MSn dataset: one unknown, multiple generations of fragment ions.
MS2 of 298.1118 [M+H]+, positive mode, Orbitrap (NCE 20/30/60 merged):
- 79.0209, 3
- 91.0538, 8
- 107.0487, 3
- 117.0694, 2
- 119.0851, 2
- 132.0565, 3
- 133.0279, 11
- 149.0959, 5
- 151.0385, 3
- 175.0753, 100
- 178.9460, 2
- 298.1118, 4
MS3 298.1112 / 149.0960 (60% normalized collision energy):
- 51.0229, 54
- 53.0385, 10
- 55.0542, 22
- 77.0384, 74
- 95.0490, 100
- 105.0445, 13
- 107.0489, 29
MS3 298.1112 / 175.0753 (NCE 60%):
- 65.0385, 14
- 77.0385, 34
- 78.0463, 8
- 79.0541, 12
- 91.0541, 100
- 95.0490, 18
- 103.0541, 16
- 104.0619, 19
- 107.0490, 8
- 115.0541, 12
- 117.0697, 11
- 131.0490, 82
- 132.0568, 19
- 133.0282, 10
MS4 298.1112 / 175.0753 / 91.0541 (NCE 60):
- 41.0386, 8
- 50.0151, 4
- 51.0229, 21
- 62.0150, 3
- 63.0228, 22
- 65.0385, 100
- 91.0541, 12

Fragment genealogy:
C14H20NO4S+, minus C4H7NO3S gives C10H13O+
C14H20NO4S+, minus C3H9NO2S gives C11H11O2+, minus C4H4O2 gives C7H7+
formula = C14H19NO4S
smiles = CC(C)S(=O)(=O)NC(=O)c1ccc2c(c1)C(C)(C)CO2
